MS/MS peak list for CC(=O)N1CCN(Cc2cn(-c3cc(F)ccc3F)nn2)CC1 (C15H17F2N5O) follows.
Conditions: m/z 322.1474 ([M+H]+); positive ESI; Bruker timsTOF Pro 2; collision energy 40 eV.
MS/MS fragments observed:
peak_mz | I(rel) | label
70.065 | 122 | C4H8N+
86.060 | 154 | C4H8NO+
87.092 | 247 | C4H11N2+
95.061 | 136 | C5H7N2+
99.092 | 534 | C5H11N2+
106.065 | 95 | 
112.076 | 323 | C6H10NO+
113.020 | 107 | C6H3F2+
119.030 | 86 | 
126.034 | 359 | 
140.032 | 199 | 
141.103 | 585 | C7H13N2O+
146.041 | 564 | 
154.041 | 133 | 
166.047 | 999 | 
208.082 | 114 | 
Collision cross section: 178.0
